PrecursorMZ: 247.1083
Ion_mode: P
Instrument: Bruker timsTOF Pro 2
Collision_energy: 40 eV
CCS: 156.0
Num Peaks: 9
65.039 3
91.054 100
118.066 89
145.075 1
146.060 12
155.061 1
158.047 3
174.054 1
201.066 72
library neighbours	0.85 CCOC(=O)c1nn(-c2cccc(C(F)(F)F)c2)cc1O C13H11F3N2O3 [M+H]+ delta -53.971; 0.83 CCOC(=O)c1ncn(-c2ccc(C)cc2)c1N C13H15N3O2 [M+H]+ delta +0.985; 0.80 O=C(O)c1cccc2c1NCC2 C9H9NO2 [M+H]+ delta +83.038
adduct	[M+H]+
neutral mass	246.1004
formula	C13H14N2O3
precursor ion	C13H15N2O3+
fragments	201.066 C11H9N2O2+, 91.054 C7H7+
smiles	CCOC(=O)c1nn(-c2ccc(C)cc2)cc1O
name	ethyl 4-hydroxy-1-(4-methylphenyl)-1H-pyrazole-3-carboxylate
